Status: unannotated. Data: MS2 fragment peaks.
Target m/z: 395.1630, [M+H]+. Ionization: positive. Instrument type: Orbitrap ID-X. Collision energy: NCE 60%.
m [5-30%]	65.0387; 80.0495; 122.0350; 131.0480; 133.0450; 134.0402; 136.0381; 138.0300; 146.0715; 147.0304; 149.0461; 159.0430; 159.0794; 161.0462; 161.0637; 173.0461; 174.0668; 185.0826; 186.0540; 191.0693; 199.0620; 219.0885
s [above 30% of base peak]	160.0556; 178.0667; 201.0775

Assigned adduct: [M+H]+. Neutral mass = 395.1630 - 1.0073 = 394.1557 Da.
Of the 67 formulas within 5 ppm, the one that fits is C20H19FN6O2 (+0.9 ppm, RDBE 14).
Main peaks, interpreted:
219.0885 C10H11N4O2+, loss of C10H9FN2
201.0775 C10H9N4O+, loss of C10H11FN2O
161.0637 C10H8FN+, loss of C10H12N5O2
160.0556 C10H7FN+, loss of C10H13N5O2
138.0300 C5H4N3O2+, loss of C15H16FN3
136.0381 C5H4N4O+, loss of C15H16FN2O
80.0495 C5H6N+, loss of C15H14FN5O2
Possible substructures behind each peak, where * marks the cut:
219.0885 *C1C2CN(c3ncc(C(=O)NO)cn3)CC12
161.0637 *Cc1ccc2cc(F)ccc2n1
160.0556 *Cc1ccc2cc(F)ccc2n1
138.0300 *c1ncc(C(=O)NO)cn1
What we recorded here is Nanatinostat, with formula C20H19FN6O2 and SMILES O=C(NO)c1cnc(N2CC3C(C2)C3NCc2ccc3cc(F)ccc3n2)nc1.
